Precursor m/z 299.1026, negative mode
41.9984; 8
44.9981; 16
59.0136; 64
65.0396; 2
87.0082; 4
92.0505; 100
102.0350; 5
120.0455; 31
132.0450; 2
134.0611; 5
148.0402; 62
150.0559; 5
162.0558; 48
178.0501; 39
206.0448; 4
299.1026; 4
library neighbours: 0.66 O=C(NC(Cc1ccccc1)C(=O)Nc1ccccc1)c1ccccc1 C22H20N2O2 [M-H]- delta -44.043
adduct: [M-H]-
candidate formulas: C17H17FN2S (+0.8 ppm), C10H25N2O2PS2 (+1.2 ppm), C15H19F2O2P (+2.7 ppm), C16H16N2O4 (-3.8 ppm); 20 CHNOPSFCl formulas within 5 ppm
formula: C16H16N2O4
class: Benzenoids > Benzene and substituted derivatives
name: 2,3-dihydroxy-N,N'-diphenylbutanediamide
smiles: O=C(Nc1ccccc1)C(O)C(O)C(=O)Nc1ccccc1
instrument: Orbitrap ID-X, MSn scans merged into one pseudo-MS2
collision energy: merged NCE 15/20/30/40/60
